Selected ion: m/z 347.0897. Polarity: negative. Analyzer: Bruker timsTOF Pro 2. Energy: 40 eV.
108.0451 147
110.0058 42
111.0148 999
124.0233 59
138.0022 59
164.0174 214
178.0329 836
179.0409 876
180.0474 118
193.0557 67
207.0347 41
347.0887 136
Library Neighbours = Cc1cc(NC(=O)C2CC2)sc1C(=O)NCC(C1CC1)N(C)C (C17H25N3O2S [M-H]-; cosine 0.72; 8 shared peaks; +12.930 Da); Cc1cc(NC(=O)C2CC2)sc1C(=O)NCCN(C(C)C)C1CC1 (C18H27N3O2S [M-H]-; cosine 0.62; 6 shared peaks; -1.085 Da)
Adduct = [M-H]-
Formula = C17H20N2O2S2
Fragments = 179.0409 C9H9NOS-, 178.0329 C9H8NOS-, 111.0148 C5H5NS-
Smiles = CC(c1cccs1)N(C)C(=O)c1sc(NC(=O)C2CC2)cc1C
Name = 5-cyclopropaneamido-N,3-dimethyl-N-[1-(thiophen-2-yl)ethyl]thiophene-2-carboxamide
